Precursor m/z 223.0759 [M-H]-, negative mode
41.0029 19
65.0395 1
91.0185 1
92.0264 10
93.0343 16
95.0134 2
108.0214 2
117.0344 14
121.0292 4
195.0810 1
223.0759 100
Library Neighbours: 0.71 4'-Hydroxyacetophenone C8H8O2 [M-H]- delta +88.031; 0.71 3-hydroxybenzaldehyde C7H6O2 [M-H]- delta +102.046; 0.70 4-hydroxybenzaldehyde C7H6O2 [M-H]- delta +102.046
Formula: C15H12O2
Fragments: 117.0344 C8H5O-, 93.0343 C6H5O-, 92.0264 C6H4O-
Class: Linear 1,3-diarylpropanoids / Chalcones and dihydrochalcones
Smiles: O=C(C=Cc1ccccc1)c1ccc(O)cc1
Name: 4'-Hydroxychalcone
Instrument: Orbitrap ID-X, MSn scans merged into one pseudo-MS2
Collision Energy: NCE 20/40/45/60 merged
